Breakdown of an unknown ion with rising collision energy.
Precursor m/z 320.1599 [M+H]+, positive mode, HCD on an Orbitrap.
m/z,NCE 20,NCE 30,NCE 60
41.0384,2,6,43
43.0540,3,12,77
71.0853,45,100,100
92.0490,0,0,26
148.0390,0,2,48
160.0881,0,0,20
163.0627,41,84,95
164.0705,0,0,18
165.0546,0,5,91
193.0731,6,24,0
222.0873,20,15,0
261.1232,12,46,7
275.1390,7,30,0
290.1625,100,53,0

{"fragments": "222.0873 C10H12N3O3+; 71.0853 C5H11+; 43.0540 C3H7+; 41.0384 C3H5+", "formula": "C16H21N3O4", "smiles": "CCC(CC)C(=O)Nc1nonc1-c1ccc(OC)c(OC)c1"}
